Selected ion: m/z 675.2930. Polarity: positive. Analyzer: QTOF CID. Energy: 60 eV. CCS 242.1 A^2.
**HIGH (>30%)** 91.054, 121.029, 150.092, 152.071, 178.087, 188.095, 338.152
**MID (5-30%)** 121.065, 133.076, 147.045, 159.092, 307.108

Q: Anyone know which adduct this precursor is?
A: [2M+H]+
Q: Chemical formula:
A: C19H19N3O3
Q: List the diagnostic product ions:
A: 91.054 = benzyl/tropylium
Q: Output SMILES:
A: CNC(=O)c1ccc(OC(C)c2nc(Cc3ccccc3)no2)cc1
